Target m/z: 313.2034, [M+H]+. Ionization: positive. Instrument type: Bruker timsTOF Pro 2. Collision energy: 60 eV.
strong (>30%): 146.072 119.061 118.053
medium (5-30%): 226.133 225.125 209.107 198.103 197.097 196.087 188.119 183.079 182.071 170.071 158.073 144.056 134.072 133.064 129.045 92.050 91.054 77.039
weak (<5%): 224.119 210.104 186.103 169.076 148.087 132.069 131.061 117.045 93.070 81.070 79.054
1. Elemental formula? C18H24N4O
2. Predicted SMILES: c1cccc2c1nc(NC(=O)C1NCC13CCCC3)n2CCC
